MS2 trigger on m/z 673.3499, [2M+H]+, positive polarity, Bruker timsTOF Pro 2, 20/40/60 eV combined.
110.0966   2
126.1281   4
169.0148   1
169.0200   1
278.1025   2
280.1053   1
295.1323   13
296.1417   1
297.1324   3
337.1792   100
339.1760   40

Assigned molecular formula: C17H25ClN4O. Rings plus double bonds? 7. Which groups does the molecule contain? amide; tertiary amine; pyrrolidine; pyrazole; aryl chloride. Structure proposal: CC(C)N1C2CCC1CN(C(=O)c1[nH]nc(C3CC3)c1Cl)CC2.
